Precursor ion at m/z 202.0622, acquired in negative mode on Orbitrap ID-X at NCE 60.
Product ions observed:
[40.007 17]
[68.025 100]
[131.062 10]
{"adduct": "[M-H]-", "formula": "C10H9N3O2", "smiles": "O=C(O)c1ccccc1Cn1cncn1"}
